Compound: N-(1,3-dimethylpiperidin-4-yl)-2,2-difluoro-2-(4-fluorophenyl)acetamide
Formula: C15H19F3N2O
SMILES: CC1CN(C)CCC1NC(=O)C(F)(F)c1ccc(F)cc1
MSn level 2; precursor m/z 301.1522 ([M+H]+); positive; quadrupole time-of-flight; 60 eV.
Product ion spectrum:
m/z (Th)  Intensity annotation
84.081    100       C5H10N+
82.065    87        C5H8N+
107.073   67        C7H9N+
112.112   63        C7H14N+
139.123   58        C8H15N2+
83.073    47        C5H9N+
69.070    45        C5H9+
96.081    44        C6H10N+
110.096   39        C7H12N+
108.080   39        C7H10N+
97.089    33        C6H11N+
145.026   33        C7H4F3+
94.064    32        C6H8N+
81.070    29        C6H9+
124.099   27        C7H12N2+
70.065    27        C4H8N+
CCS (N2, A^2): 166.9
